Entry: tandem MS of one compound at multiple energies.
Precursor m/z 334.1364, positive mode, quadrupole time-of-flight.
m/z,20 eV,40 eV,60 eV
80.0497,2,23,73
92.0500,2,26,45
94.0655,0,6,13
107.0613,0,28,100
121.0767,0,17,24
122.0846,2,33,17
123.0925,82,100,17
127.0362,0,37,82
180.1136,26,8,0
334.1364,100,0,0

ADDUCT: [M+H]+
FRAGMENTS: 180.1136 C9H14N3O+, 127.0362 C7H5F2+, 94.0655 C6H8N+, 92.0500 C6H6N+, 80.0497 C5H6N+
FORMULA: C17H17F2N3O2
SMILES: CN(Cc1ccncc1)C(=O)CNC(=O)Cc1ccc(F)c(F)c1
